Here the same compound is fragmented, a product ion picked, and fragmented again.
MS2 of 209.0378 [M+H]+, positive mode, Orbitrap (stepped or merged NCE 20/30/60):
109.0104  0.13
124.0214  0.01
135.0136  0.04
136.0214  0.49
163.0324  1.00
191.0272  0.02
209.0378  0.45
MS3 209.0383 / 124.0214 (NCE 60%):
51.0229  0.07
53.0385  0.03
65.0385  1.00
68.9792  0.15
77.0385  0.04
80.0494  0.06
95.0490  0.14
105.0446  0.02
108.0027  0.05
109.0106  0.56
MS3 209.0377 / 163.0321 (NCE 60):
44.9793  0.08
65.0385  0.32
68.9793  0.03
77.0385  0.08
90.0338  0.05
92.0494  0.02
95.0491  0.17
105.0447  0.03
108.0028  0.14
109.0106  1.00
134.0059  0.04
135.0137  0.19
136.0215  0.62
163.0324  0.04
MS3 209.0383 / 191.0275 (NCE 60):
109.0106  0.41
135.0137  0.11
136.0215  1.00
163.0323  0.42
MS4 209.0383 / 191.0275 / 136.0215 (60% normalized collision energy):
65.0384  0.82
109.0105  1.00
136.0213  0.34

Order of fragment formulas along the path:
C9H9N2O2S+, minus CH2O2 gives C8H7N2S+
C9H9N2O2S+, minus H2O gives C9H7N2OS+, minus C2HNO gives C7H6NS+
{"formula": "C9H8N2O2S", "smiles": "O=C(O)CNc1nc2ccccc2s1"}
